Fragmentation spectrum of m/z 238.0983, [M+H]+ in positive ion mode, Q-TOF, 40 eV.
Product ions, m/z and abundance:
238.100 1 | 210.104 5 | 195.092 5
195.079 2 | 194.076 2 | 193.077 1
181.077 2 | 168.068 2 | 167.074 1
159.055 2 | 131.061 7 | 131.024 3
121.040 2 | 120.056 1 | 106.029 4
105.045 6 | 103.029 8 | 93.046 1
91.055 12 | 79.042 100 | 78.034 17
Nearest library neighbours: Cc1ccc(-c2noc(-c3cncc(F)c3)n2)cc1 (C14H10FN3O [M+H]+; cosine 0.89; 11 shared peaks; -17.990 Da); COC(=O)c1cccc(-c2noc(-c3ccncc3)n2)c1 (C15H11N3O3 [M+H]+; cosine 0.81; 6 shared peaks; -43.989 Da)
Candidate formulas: C6H13ClFN7 (+2.2 ppm), C14H11N3O (+3.4 ppm), C12H16NO2P (-3.6 ppm), C9H11F4N3 (+8.9 ppm), C7H8FN9 (+9.9 ppm); 11 CHNOPSFCl formulas within 10 ppm
Which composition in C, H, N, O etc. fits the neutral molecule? C14H11N3O
Annotated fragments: 210.104 C13H12N3+, 131.061 C8H7N2+, 91.055 C7H7+, 79.042 C5H5N+, 78.034 C5H4N+
Structure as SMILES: Cc1ccc(-c2noc(-c3cccnc3)n2)cc1
Structure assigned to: 3-[3-(4-methylphenyl)-1,2,4-oxadiazol-5-yl]pyridine
